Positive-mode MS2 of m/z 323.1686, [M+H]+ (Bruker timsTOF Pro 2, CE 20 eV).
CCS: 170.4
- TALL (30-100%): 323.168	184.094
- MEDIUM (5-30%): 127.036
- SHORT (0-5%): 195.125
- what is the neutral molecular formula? C16H20F2N4O
- What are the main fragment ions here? 184.094 C10H12F2N+; 127.036 C7H5F2+
- Assigned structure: c1(C)n[nH]c(C)c1NC(=O)CN(CC)Cc1c(F)cccc1F
- Compound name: 2-{[(2,6-difluorophenyl)methyl](ethyl)amino}-N-(3,5-dimethyl-1H-pyrazol-4-yl)acetamide
